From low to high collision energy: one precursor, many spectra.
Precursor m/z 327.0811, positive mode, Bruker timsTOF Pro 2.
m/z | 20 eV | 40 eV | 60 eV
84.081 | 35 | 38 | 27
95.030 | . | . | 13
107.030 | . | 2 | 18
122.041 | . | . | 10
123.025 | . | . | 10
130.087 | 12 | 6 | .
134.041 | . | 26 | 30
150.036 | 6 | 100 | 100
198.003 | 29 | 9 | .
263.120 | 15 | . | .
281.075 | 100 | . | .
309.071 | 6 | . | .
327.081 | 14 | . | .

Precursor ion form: [M+H]+. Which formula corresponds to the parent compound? C14H15FN2O4S. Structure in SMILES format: CC1(C(=O)O)CCN(S(=O)(=O)c2c[nH]c3cccc(F)c23)C1.
